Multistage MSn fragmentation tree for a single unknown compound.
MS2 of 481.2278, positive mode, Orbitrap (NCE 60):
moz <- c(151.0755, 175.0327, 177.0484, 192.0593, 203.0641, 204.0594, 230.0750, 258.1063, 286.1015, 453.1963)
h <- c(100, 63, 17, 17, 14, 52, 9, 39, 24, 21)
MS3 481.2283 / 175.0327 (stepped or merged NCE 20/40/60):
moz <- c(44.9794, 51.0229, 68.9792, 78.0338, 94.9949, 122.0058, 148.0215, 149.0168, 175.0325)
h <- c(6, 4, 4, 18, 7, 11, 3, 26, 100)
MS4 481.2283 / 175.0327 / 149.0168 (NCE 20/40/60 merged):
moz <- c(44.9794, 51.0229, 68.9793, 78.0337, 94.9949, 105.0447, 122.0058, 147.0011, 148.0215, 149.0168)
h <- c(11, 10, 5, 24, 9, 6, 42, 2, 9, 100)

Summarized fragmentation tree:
C26H33N4O3S+, minus C17H26N2O3 gives C9H7N2S+, minus C2H2 gives C7H5N2S+
1. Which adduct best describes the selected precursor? [M+H]+
2. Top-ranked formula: C26H32N4O3S
3. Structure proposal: COc1cc(CNC(=O)C2CCN(c3nc(C4CCC4)nc4csc(C)c34)CC2)cc(OC)c1
4. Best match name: 1-{2-CYCLOBUTYL-5-METHYLTHIENO[3,4-D]PYRIMIDIN-4-YL}-N-[(3,5-DIMETHOXYPHENYL)METHYL]PIPERIDINE-4-CARBOXAMIDE
